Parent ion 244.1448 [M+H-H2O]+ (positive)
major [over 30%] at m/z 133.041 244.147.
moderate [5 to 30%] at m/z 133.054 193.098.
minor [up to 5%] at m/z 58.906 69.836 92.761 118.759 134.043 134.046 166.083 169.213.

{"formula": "C14H19N3O2", "fragments": "133.054 C8H7NO+, 133.041 C7H5N2O+", "smiles": "Cn1cc(C#N)cc1C(=O)N1CCCC1C(C)(C)O", "name": "5-[2-(2-hydroxypropan-2-yl)pyrrolidine-1-carbonyl]-1-methyl-1H-pyrrole-3-carbonitrile", "instrument": "Bruker timsTOF Pro 2", "collision_energy": "20 eV", "ccs": "164.5"}
